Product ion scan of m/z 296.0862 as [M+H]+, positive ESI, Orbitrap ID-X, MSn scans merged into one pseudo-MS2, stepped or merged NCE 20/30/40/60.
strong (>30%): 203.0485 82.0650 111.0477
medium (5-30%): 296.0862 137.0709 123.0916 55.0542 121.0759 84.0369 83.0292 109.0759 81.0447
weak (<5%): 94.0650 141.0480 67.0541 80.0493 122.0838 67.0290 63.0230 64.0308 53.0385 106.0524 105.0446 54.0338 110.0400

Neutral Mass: 295.0791
Fragments: 123.0916 C7H11N2+; 121.0759 C7H9N2+; 109.0759 C6H9N2+; 81.0447 C4H5N2+; 55.0542 C4H7+
Formula: C13H14FN3O2S
Groups: aniline nitrogen, sulfonamide, benzene ring, imidazole, aryl fluoride
Smiles: O=S(=O)(Nc1ccc(F)cc1)c1cn2c(n1)CCCC2
